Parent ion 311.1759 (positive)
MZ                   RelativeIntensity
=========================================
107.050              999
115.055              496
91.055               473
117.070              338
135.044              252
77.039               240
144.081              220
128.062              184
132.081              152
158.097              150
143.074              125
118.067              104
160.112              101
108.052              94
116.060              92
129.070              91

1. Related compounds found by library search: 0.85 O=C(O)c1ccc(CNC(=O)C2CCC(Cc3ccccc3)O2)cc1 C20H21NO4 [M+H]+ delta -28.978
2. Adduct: [M+H]+
3. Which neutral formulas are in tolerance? C12H22N8S (-0.6 ppm), C13H28Cl2N4 (-1.5 ppm), C19H22N2O2 (+1.6 ppm); 25 CHNOPSFCl formulas within 10 ppm
4. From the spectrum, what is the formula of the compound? C19H22N2O2
5. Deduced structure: CN1CCC(NCc2ccc(C(=O)O)cc2)C1c1ccccc1
6. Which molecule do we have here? 4-{[(1-methyl-2-phenylpyrrolidin-3-yl)amino]methyl}benzoic acid
7. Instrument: Bruker timsTOF Pro 2
8. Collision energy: 60 eV
9. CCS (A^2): 176.2
